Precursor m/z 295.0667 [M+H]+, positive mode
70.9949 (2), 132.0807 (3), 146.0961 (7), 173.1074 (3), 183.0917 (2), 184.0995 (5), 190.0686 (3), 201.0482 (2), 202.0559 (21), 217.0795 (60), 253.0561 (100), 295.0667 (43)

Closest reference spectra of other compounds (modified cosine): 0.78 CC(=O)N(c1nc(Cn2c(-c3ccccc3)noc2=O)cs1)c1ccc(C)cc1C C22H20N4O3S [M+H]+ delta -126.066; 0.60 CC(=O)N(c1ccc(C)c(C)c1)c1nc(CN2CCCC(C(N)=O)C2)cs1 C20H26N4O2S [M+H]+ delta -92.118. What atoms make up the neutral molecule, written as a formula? C14H15ClN2OS. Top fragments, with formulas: 253.0561 C12H14ClN2S+; 217.0795 C12H13N2S+; 202.0559 C11H10N2S+. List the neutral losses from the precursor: C2H2O (ketene) to 253.0561. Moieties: amide; benzene ring; thiazole. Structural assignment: CC(=O)N(c1ccc(C)c(C)c1)c1nc(CCl)cs1. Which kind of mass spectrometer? Orbitrap ID-X. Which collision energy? merged NCE 20/30/60.
